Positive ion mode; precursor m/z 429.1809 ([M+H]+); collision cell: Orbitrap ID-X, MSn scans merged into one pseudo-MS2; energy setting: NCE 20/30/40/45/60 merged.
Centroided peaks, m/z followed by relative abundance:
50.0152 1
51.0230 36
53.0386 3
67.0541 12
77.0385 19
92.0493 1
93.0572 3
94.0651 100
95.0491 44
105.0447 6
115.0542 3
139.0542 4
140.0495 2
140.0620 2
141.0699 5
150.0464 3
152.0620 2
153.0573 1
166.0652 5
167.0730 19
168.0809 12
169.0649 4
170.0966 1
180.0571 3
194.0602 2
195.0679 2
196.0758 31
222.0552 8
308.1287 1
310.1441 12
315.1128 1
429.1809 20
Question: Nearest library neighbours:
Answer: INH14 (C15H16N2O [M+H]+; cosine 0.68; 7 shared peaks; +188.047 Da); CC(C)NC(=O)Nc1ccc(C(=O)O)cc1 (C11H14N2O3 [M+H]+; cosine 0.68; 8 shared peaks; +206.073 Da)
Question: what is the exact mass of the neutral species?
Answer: 428.1736
Question: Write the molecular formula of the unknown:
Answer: C26H24N2O4
Question: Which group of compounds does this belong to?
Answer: Carbonyl compounds
Question: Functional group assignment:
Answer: carboxylic acid, ketone, urea, benzene ring
Question: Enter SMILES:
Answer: O=C(Nc1ccccc1)Nc1ccc(-c2ccc(C(=O)C3CCCC3C(=O)O)cc2)cc1
